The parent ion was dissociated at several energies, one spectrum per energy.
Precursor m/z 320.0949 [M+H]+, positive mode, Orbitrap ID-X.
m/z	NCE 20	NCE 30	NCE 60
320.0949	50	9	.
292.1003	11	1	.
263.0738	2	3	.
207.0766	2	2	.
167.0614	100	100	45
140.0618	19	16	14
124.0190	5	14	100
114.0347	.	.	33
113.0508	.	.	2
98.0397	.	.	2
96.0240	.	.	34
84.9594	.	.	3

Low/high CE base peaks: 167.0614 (C8H8FN2O+) / 124.0190 (C6H3FNO+).
Question: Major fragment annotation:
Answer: 292.1003 C13H12F2N5O+; 167.0614 C8H8FN2O+; 140.0618 C6H7FN3+; 124.0190 C6H3FNO+; 96.0240 C5H3FN+
Question: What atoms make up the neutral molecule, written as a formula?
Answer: C14H11F2N5O2
Question: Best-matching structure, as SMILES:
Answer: O=C(c1cncc(F)c1)N1CCN(c2ncc(F)cn2)C(=O)C1
